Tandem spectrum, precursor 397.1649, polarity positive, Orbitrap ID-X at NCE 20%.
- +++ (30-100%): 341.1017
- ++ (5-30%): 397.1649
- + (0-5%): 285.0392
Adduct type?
[M+H-H2O]+
Q: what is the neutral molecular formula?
C23H26O7
Annotate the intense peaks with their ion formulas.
341.1017 C19H17O6+; 285.0392 C15H9O6+
npclassifier:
Shikimates and Phenylpropanoids; Xanthones; Plant xanthones
Connectivity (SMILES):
CC(C)=CCc1c(O)cc2oc3cc(O)c(O)c(CCC(C)(C)O)c3c(=O)c2c1O
Structure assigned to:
Garcinone C
Primary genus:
Garcinia
